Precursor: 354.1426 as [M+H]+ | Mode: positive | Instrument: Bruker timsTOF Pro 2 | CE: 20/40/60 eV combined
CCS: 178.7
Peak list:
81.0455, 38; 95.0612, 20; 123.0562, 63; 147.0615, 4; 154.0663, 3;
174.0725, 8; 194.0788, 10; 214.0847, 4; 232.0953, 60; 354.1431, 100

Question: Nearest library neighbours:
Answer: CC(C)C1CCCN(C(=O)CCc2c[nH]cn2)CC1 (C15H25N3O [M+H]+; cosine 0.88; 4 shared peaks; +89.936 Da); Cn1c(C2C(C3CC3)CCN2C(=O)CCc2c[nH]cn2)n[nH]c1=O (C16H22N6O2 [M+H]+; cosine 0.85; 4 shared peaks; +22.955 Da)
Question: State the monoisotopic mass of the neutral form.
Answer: 353.1351
Question: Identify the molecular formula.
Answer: C17H18F3N3O2
Question: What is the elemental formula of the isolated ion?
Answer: C17H19F3N3O2+
Question: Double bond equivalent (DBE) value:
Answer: 9
Question: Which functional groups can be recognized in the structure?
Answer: amide; alcohol; benzene ring; pyrrolidine; imidazole; trifluoromethyl
Question: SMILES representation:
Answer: O=C(CCc1c[nH]cn1)N1CC(O)CC1c1ccccc1C(F)(F)F
Question: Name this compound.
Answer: 1-{4-hydroxy-2-[2-(trifluoromethyl)phenyl]pyrrolidin-1-yl}-3-(1H-imidazol-4-yl)propan-1-one
